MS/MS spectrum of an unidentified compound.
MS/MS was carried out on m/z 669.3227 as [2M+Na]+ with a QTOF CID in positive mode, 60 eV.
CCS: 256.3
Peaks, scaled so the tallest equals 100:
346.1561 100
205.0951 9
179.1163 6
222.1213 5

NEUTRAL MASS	323.1667
FORMULA	C16H25N3O2S
SMILES	Cc1ccc(C(C)NC(=O)NCCC(=O)N2CCCCC2)s1
